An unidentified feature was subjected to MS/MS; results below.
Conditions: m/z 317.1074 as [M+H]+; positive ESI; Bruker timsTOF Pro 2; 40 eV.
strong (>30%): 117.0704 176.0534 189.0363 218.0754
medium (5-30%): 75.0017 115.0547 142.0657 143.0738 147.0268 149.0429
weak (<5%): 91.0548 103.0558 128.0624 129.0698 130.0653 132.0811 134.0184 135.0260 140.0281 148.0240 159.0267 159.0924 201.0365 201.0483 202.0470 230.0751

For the [M+H]+ case the neutral comes to 317.1074 - 1.0073 = 316.1001 Da.
The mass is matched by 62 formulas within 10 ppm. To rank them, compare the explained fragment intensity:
C15H16N4O2S +2.3 ppm, 94%
C12H17FN4O3S -1.3 ppm, 93%
C12H14F2N4O4 +5.7 ppm, 78%
C8H19ClFN6O2P +6.8 ppm, 78%
Given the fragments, C15H16N4O2S is the most plausible formula (+2.3 ppm; RDBE 10).
The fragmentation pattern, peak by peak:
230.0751 C12H12N3S+, loss of C3H5NO2
218.0754 C11H12N3S+, loss of C4H5NO2
201.0483 C11H9N2S+, loss of C4H8N2O2
117.0704 C9H9+, loss of C6H8N4O2S
115.0547 C9H7+, loss of C6H10N4O2S
91.0548 C7H7+, loss of C8H10N4O2S
The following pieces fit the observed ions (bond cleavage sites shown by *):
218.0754 *Nc1nnc(C2(c3ccccc3)CC2)s1
201.0483 *c1nnc(C2(c3ccccc3)CC2)s1
117.0704 *C1(c2ccccc2)CC1
115.0547 *C1(c2ccccc2)CC1
Assigned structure CC(=O)NCC(=O)Nc1nnc(C2(c3ccccc3)CC2)s1; molecular formula C15H16N4O2S.
